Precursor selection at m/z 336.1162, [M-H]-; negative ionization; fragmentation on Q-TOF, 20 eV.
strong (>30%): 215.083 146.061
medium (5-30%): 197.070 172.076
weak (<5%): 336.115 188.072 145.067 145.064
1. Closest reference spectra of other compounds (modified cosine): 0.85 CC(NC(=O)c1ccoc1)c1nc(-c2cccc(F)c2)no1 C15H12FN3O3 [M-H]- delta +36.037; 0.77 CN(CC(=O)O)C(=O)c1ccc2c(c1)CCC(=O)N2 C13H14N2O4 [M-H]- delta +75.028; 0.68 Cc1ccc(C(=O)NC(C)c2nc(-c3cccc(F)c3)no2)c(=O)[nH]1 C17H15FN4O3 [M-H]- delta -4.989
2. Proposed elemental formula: C19H16FN3O2
3. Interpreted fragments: 172.076 C11H10NO-; 146.061 C9H8NO-
4. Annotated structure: C=Cc1ccc(C(=O)NC(C)c2nc(-c3cccc(F)c3)no2)cc1
